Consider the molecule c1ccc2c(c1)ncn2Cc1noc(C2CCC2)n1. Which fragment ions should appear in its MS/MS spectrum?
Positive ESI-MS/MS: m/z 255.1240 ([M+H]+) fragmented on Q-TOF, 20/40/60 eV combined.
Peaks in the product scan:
118.053 25 C7H6N2+
119.061 20 C7H7N2+
131.061 28 C8H7N2+
174.067 18
227.093 74 C12H11N4O+
255.125 100 C14H15N4O+
